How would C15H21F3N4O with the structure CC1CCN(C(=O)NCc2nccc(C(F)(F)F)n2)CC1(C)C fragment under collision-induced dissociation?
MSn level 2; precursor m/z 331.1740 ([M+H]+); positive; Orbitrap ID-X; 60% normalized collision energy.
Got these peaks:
154.1228 7 C9H16NO+
128.1435 4 C8H18N+
126.1278 5 C8H16N+
112.1121 24 C7H14N+
112.0758 17 C6H10NO+
109.1012 4 C8H13+
98.0965 77 C6H12N+
83.0856 5 C6H11+
69.0699 100 C5H9+
67.0542 4 C5H7+
55.0543 19 C4H7+
41.0387 5 C3H5+
